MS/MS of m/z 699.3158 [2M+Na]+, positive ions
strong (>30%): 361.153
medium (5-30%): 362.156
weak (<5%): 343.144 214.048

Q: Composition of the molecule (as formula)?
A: C20H22N2O3
Q: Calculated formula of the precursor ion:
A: C40H44N4NaO6+
Q: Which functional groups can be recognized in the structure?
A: amide; lactam; alcohol; benzene ring
Q: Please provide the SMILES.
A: Cc1ccc(CN(CCO)C(=O)CC2C(=O)Nc3ccccc32)cc1
Q: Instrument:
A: Bruker timsTOF Pro 2
Q: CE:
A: 60 eV
Q: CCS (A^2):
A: 266.3
